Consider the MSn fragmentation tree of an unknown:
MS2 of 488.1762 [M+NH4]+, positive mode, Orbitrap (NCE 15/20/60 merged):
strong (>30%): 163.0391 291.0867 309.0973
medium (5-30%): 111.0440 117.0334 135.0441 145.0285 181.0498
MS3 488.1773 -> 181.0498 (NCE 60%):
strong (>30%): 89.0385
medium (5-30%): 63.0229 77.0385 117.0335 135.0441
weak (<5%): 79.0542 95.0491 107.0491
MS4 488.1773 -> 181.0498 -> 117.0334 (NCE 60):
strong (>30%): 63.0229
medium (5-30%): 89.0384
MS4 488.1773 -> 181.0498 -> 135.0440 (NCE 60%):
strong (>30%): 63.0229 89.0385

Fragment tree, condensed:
C21H30NO12+ -(C12H21NO8)-> C9H9O4+ -(CH4O3)-> C8H5O+
C21H30NO12+ -(C12H21NO8)-> C9H9O4+ -(CH2O2)-> C8H7O2+
- Anyone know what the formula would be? C21H26O12
- Can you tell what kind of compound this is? Phenylpropanoids and polyketides > Cinnamic acids and derivatives > Hydroxycinnamic acids and derivatives
- In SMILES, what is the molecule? O=C(C=Cc1ccc(O)c(O)c1)OC1C(O)C=CC(OC2OC(CO)C(O)C(O)C2O)C1O
